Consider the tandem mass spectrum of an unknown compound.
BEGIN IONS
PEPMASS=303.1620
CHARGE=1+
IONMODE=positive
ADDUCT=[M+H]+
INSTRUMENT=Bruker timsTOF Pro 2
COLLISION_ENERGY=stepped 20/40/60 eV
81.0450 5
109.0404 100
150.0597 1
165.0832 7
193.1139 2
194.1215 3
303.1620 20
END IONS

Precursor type [M+H]+; M(neutral) = 303.1620 - 1.0073 = 302.1547 Da.
Elemental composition C16H19FN4O (+1.4 ppm, RDBE 9), picked from 25 formulas within 10 ppm.
Consistent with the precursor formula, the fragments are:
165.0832 C9H10FN2+, loss of C7H10N2O
109.0404 C5H5N2O+, loss of C11H15FN2
81.0450 C4H5N2+, loss of C12H15FN2O
Putative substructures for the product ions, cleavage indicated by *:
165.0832 *CN1CCN(*)c2ccc(F)cc21
109.0404 *C(=O)c1cn(C)cn1
81.0450 *c1cn(C)cn1
What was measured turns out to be CCCN1CCN(C(=O)c2cn(C)cn2)c2ccc(F)cc21, i.e. C16H19FN4O.
